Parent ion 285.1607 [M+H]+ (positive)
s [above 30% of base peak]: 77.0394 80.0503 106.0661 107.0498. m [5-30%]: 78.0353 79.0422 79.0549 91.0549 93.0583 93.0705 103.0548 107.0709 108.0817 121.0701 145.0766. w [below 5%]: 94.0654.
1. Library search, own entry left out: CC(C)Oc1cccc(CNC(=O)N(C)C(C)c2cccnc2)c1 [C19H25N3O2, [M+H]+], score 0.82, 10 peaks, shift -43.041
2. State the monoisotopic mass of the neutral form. 284.1525
3. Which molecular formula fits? C17H20N2O2
4. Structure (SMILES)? CC(c1cccnc1)N(C)C(=O)CCc1cccc(O)c1
5. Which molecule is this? 3-(3-hydroxyphenyl)-N-methyl-N-[(1S)-1-(pyridin-3-yl)ethyl]propanamide
6. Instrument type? Bruker timsTOF Pro 2
7. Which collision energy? 60 eV
